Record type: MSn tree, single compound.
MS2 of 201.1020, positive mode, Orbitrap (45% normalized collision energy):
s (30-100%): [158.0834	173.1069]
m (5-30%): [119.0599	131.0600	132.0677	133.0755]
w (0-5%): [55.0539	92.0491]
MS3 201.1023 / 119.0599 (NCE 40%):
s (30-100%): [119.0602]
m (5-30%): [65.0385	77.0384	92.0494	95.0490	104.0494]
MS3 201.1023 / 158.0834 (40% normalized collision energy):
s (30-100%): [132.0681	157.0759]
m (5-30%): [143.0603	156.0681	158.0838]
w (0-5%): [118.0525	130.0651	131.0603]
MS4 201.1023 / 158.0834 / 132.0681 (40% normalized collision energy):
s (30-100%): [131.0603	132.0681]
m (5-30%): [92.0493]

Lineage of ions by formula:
C12H13N2O+, minus C5H6O gives C7H7N2+
C12H13N2O+, minus C2H3O gives C10H10N2+, minus C2H2 gives C8H8N2+
Q: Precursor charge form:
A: [M+H-H2O]+
Q: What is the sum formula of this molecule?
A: C12H14N2O2
Q: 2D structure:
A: CC(C)(Cc1nc2ccccc2[nH]1)C(=O)O
